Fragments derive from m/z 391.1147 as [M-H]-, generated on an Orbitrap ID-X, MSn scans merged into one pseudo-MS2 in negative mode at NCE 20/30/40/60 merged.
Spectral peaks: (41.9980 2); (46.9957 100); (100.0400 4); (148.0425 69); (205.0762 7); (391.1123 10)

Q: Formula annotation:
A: C19H24N2O3S2
Q: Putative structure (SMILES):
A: CSCCC(NC(=O)Cc1csc(-c2ccc(C(C)C)cc2)n1)C(=O)O
